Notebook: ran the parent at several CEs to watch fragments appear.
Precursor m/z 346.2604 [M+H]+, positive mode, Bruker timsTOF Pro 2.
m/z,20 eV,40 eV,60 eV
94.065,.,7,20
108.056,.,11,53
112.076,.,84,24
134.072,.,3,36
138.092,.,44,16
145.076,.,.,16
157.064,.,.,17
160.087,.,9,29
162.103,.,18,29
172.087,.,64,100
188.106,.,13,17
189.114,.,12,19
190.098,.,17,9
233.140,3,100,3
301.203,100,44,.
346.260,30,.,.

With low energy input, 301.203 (C17H25N4O+) is the prominent product ion; with high energy input, 172.087 (C10H10N3+) is.
Question: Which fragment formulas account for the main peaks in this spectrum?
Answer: 301.203 C17H25N4O+; 233.140 C12H17N4O+; 190.098 C10H12N3O+; 189.114 C10H13N4+; 188.106 C12H14NO+; 172.087 C10H10N3+; 162.103 C9H12N3+; 160.087 C9H10N3+
Question: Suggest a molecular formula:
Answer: C19H31N5O
Question: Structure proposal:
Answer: CN(C)CCN(C(=O)C1CCN(c2ncccn2)CC1)C1CCCC1
